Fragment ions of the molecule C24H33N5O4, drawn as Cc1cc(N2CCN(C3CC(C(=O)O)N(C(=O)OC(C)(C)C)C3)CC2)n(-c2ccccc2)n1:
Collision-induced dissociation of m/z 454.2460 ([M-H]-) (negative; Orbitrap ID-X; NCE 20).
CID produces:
big peaks [over 30%]: 454.2457 [C24H32N5O4-]. mid-size peaks [5 to 30%]: 66.0347 [C4H4N-] / 354.1931 [C19H24N5O2-] / 380.1721 [C20H22N5O3-]. small peaks [up to 5%]: 352.1776 [C19H22N5O2-] / 73.0657 [C4H9O-].
